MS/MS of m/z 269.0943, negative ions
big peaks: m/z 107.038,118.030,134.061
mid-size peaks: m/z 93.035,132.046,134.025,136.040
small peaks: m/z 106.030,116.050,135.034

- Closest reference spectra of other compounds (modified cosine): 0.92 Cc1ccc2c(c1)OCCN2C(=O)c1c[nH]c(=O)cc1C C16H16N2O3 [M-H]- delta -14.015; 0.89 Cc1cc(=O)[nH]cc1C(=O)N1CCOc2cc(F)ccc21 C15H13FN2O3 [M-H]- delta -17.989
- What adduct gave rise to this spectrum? [M-H]-
- Neutral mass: 270.1004
- Formulas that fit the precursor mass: C15H14N2O3 (+4.2 ppm), C9H16F2N2O5 (-4.3 ppm), C13H11FN6 (-5.0 ppm); 28 CHNOPSFCl formulas within 10 ppm
- Which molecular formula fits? C15H14N2O3
- What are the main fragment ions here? 136.040 C7H6NO2-, 135.034 C7H5NO2-, 134.061 C8H8NO-, 134.025 C7H4NO2-, 132.046 C8H6NO-, 118.030 C7H4NO-, 107.038 C6H5NO-, 93.035 C6H5O-
- Deduced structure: Cc1cc(=O)[nH]cc1C(=O)N1CCOc2ccccc21
- Instrument: Bruker timsTOF Pro 2
- Collision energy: 40 eV
- CCS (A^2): 164.3
